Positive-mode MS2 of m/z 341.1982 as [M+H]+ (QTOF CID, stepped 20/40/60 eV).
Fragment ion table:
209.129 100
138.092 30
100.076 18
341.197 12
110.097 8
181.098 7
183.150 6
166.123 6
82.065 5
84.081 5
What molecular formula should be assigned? C19H24N4O2
Q: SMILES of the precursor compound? N#Cc1cccc(CNC(=O)N2CCC(N3CCCCC3=O)CC2)c1
Title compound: N-[(3-cyanophenyl)methyl]-2-oxo-[1,4'-bipiperidine]-1'-carboxamide
